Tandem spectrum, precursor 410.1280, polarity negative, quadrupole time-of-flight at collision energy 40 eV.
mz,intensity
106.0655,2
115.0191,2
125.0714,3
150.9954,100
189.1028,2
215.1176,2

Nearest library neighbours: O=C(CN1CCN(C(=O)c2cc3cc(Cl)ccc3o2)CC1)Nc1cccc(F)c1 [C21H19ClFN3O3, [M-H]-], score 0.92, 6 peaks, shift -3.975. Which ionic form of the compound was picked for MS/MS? [M-H]-. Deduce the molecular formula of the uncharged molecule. C22H22ClN3O3. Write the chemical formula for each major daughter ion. 150.9954 C8H4ClO-. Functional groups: amide; tertiary amine; benzene ring; piperazine; furan; aryl chloride. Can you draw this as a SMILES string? c1c(C(=O)N2CCN(CC(=O)Nc3ccc(C)cc3)CC2)oc2ccc(Cl)cc12. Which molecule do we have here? 2-[4-(5-chloro-1-benzofuran-2-carbonyl)piperazin-1-yl]-N-(4-methylphenyl)acetamide.
